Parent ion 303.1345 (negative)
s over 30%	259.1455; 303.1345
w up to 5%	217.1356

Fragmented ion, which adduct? [M-H]-
exact_mass_neutral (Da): 304.1423
Which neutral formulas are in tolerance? C16H20N2O4 (-1.7 ppm), C11H20F4N2O3 (+2.5 ppm), C8H22ClFN6O3 (-2.7 ppm), C17H21FN2S (+2.7 ppm), C9H20ClF3N6 (+9.1 ppm); 31 CHNOPSFCl formulas within 10 ppm
Give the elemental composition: C16H20N2O4
Assign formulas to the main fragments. 259.1455 C15H19N2O2-
Which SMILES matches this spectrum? CC(=O)N(C)C1CCN(C(=O)c2ccc(C(=O)O)cc2)CC1
Name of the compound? 4-[4-(N-methylacetamido)piperidine-1-carbonyl]benzoic acid
Instrument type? Bruker timsTOF Pro 2
Energy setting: 20 eV
Collision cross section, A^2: 198.2
